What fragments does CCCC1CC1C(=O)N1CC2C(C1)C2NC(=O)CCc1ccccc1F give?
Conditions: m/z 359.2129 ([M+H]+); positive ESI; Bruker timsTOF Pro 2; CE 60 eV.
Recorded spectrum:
big peaks (above 30% of base peak): m/z 103.0546 [C8H7+]	123.0609 [C8H8F+]	82.0651 [C5H8N+]	109.0453 [C7H6F+]
mid-size peaks (5-30%): m/z 77.0385 [C6H5+]	67.0415 [C4H5N+]	70.0652 [C4H8N+]	96.0442 [C5H6NO+]
Collision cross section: 197.8
